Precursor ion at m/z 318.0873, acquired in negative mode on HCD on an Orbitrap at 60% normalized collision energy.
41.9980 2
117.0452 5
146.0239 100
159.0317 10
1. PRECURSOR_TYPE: [M-H]-
2. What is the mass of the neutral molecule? 319.0957
3. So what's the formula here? C18H13N3O3
4. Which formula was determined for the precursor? C18H12N3O3-
5. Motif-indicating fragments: 41.9980 = cyanate
6. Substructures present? amide, imide, nitrile, benzene ring
7. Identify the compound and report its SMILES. c1ccc2c(c1)C(=O)N(C(C)C(=O)Nc1ccccc1C#N)C2=O
